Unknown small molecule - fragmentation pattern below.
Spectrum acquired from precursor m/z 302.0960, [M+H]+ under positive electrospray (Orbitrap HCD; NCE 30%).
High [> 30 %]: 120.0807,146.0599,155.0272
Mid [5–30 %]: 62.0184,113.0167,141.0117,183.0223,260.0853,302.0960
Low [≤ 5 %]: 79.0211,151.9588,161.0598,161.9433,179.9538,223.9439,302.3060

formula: C15H15N3O2S
smiles: CC(=O)Nc1nc(CC(=O)N2CCc3ccccc32)cs1
